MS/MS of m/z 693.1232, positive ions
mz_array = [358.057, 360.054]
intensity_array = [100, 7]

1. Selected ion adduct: [2M+Na]+
2. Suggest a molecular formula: C15H14ClN3O4
3. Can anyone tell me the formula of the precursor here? C30H28Cl2N6NaO8+
4. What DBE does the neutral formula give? 10
5. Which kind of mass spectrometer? Bruker timsTOF Pro 2
6. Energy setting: stepped 20/40/60 eV
7. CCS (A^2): 242.7
